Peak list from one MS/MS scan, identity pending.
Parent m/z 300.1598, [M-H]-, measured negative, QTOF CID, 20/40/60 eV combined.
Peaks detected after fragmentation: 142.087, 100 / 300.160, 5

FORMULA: C18H23NO3
SMILES: O=C(O)CC1CCCCN1C(=O)Cc1ccc2c(c1)CCC2
